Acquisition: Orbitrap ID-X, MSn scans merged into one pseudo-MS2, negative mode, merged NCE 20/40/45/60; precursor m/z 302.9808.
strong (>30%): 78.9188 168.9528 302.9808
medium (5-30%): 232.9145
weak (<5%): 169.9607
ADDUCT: [M-H]-
FORMULA: C10H13BrN2O2S
PRECURSOR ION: C10H12BrN2O2S-
CLASS: Benzene and substituted derivatives / Sulfanilides
GROUPS: aniline nitrogen; sulfonamide; benzene ring; pyrrolidine; aryl bromide
SMILES: O=S(=O)(Nc1ccc(Br)cc1)N1CCCC1
